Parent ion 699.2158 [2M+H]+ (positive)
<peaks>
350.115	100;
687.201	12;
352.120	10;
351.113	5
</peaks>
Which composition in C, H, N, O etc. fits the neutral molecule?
C17H14F3N3O2
Which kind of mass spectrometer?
Bruker timsTOF Pro 2
CE:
20 eV
Collision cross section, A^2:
238.1
